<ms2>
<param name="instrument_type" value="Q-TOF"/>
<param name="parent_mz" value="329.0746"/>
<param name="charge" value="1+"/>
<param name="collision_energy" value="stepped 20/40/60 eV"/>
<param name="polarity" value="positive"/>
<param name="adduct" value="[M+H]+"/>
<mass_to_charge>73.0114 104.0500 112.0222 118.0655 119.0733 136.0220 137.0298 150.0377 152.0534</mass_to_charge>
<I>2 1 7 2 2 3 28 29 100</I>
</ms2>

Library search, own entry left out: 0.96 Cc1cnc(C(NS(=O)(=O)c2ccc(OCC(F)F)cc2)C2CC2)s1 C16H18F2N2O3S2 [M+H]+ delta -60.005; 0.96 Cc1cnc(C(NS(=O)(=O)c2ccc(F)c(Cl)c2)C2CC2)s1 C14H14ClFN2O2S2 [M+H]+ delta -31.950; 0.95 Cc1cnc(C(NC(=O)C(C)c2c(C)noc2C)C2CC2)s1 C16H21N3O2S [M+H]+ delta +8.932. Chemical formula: C12H16N4O3S2. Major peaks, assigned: 152.0534 C8H10NS+, 150.0377 C8H8NS+, 137.0298 C7H7NS+, 112.0222 C5H6NS+. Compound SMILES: Cc1cnc(C(NS(=O)(=O)c2c(N)noc2C)C2CC2)s1.
